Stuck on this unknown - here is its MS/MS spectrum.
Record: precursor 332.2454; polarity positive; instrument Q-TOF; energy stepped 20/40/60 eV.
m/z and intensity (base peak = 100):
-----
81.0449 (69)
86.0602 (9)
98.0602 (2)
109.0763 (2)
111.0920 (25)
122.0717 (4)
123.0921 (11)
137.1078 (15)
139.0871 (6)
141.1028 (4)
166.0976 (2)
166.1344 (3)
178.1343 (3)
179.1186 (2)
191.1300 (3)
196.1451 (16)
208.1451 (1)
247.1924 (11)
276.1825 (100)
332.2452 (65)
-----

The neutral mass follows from [M+H]+ as 332.2454 - 1.0073 = 331.2381 Da.
Mass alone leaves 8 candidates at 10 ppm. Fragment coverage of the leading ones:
C15H30FN5O2 -0.7 ppm, 56%
C16H34N3O2P -2.2 ppm, 56%
C18H29N5O +2.8 ppm, 100%
C18H37NS2 +4.2 ppm, 35%
C15H33N5OS -7.4 ppm, 56%
We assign C18H29N5O, which fits the MS/MS peaks best (+2.8 ppm; RDBE = 7).
Formulas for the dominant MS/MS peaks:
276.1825 C14H22N5O+, loss of butene (C4H8)
196.1451 C10H18N3O+, loss of C8H12N2
137.1078 C8H13N2+, loss of C10H17N3O
111.0920 C6H11N2+, loss of C12H19N3O
81.0449 C4H5N2+, loss of C14H25N3O
Q: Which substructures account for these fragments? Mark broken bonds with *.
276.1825 *n1cc(CNC2CCOC2c2c(C)nn(C)c2C)cn1
196.1451 *NC1CCOC1c1c(C)nn(C)c1C
137.1078 *Cc1cnn(C(C)(C)C)c1
111.0920 *c1c(C)nn(C)c1C
Spectrum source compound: Cc1nn(C)c(C)c1C1OCCC1NCc1cnn(C(C)(C)C)c1, C18H29N5O.
